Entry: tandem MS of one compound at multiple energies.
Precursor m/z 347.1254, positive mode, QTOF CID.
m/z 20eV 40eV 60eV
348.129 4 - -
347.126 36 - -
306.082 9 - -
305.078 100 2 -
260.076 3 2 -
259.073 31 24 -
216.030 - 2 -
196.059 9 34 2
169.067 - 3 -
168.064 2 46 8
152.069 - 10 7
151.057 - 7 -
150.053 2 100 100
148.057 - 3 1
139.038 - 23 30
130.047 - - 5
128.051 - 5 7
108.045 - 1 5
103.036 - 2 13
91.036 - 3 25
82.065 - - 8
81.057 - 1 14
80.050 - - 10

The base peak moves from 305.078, C9H16F3N2O4S+, at the lowest energy to 150.053, C6H7F3N+, at the highest.
{"adduct": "[M+H]+", "fragments": "305.078 C9H16F3N2O4S+, 259.073 C8H14F3N2O2S+, 168.064 C6H9F3NO+, 150.053 C6H7F3N+, 103.036 C5H5F2+, 91.036 C4H5F2+, 81.057 C5H7N+", "formula": "C12H21F3N2O4S", "smiles": "C1C(C(F)(F)F)C(S(=O)(=O)N(C)C)CN1CC(=O)OC(C)C"}
